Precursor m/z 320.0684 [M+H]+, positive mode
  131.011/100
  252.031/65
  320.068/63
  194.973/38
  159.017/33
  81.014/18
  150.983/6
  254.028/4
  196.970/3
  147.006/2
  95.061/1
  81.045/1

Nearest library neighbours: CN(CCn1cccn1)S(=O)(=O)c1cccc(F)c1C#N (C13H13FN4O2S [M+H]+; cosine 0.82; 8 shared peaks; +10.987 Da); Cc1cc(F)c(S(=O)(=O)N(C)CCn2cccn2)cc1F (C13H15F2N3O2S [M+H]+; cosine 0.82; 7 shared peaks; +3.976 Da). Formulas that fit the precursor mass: C10H17F3NO3PS (-2.4 ppm), C12H12F3N3O2S (+2.8 ppm), C17H9F4NO (-2.8 ppm), C10H20F2NO2PS2 (-9.4 ppm), C12H18ClN3OS2 (+9.8 ppm); 75 CHNOPSFCl formulas within 10 ppm. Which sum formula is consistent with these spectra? C12H12F3N3O2S. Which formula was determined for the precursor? C12H13F3N3O2S+. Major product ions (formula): 252.031 C9H9F3NO2S+, 194.973 C6H2F3O2S+, 150.983 C5H2F3S+, 131.011 C6H2F3+. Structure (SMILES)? CN(CCn1cccn1)S(=O)(=O)c1cc(F)c(F)c(F)c1. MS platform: Bruker timsTOF Pro 2. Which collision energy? stepped 20/40/60 eV. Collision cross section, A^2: 163.0.
